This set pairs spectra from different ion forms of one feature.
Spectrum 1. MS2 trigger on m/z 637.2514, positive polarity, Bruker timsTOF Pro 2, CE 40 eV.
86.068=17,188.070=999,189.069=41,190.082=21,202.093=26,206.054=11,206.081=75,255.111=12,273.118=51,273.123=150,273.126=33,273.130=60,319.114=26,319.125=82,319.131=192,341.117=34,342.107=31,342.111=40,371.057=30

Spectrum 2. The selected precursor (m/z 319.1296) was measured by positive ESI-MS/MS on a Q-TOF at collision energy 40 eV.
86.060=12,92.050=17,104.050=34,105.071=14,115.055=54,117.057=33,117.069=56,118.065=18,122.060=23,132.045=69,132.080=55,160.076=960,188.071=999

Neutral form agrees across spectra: 318.1221 from 637.2514 as [2M+H]+, 318.1223 from 319.1296 as [M+H]+.
- State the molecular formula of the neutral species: C16H18N2O5
- Annotate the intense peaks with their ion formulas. from the [M+H]+ precursor, 188.071 C11H10NO2+; 160.076 C10H10NO+; 132.080 C9H10N+; 132.045 C8H6NO+; 117.069 C9H9+
- Can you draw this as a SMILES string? O=C(NC1CCOC1C(=O)O)c1cccc(N2CCCC2=O)c1
